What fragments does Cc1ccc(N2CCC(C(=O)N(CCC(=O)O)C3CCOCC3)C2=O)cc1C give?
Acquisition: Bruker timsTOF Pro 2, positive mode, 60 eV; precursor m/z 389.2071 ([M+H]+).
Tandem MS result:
105.071 <0.160>
130.066 <0.029>
131.074 <0.066>
132.082 <0.137>
134.098 <0.046>
144.081 <0.086>
145.090 <0.131>
146.061 <0.298>
146.097 <0.067>
158.097 <0.026>
160.077 <0.063>
160.113 <0.202>
170.097 <0.032>
173.084 <0.047>
188.108 <0.701>
201.079 <0.034>
215.118 <0.093>
216.103 <1.000>
